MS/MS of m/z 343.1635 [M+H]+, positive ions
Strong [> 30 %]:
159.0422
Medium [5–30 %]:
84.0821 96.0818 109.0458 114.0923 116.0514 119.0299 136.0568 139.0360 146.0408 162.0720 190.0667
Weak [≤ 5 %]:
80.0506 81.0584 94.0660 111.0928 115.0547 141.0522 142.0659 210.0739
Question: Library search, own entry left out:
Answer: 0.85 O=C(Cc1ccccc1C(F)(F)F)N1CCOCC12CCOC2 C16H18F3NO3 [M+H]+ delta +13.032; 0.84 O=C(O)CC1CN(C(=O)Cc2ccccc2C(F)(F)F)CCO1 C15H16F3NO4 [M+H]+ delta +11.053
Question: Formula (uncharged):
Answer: C17H21F3N2O2
Question: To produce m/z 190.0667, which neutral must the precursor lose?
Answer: C6H13F2NO
Question: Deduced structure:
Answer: CN1CCC2OCCN(C(=O)Cc3ccccc3C(F)(F)F)C2C1
Question: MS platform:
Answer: Bruker timsTOF Pro 2
Question: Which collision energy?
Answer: 60 eV
Question: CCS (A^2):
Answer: 176.7
